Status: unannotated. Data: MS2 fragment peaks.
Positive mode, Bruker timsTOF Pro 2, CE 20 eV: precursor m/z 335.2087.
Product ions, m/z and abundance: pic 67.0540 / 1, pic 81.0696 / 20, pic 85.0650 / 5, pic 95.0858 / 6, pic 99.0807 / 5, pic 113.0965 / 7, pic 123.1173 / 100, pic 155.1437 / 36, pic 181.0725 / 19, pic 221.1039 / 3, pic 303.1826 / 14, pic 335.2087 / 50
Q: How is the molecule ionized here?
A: [M+H]+
Q: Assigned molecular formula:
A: C17H26N4O3
Q: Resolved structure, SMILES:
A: CCC1(CC)C(Nc2c(C#N)c(=O)n(C)c(=O)n2C)C(C)C1OC
